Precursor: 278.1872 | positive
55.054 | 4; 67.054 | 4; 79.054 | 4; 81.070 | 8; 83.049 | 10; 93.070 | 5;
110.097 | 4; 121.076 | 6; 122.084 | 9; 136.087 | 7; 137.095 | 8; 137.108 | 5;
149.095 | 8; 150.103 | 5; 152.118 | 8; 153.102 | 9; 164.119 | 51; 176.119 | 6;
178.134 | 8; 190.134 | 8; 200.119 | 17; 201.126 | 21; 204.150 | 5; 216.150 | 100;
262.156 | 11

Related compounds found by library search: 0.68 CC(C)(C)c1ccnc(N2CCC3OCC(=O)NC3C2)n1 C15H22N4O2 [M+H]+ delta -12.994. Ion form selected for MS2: [M+H]+. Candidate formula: C15H23N3O2. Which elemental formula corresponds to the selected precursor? C15H24N3O2+. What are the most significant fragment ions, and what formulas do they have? 262.156 C14H20N3O2+; 216.150 C13H18N3+; 200.119 C12H14N3+; 190.134 C11H16N3+; 164.119 C9H14N3+; 152.118 C8H14N3+; 122.084 C7H10N2+; 83.049 C5H7O+. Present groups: carboxylic acid; piperidine; pyrimidine. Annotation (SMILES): c1(C(C)C)cc(C)nc(N2CCC(CC(=O)O)CC2)n1. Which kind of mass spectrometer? Orbitrap ID-X. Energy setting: NCE 60%.
